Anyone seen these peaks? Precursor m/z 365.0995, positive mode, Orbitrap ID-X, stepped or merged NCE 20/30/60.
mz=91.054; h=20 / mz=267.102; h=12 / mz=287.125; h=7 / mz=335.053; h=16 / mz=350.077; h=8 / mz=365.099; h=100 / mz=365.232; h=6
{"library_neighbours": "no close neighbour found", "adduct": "[M+Na]+", "formula": "C19H18O6", "fragments": "350.077 C18H15NaO6+, 335.053 C17H12NaO6+, 267.102 C17H15O3+, 91.054 C7H7+", "smiles": "COc1ccc(-c2cc(=O)c3c(OC)c(OC)c(OC)cc3o2)cc1", "name": "Scutellarein tetramethyl ether", "reported_from": "Orthosiphon grandiflorus, Orthosiphon aristatus, Citrus reticulata and others"}
